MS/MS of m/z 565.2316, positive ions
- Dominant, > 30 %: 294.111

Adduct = [2M+Na]+
Formula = C16H17NO3
Instrument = Bruker timsTOF Pro 2
Collision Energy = 20 eV
Ccs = 238.6
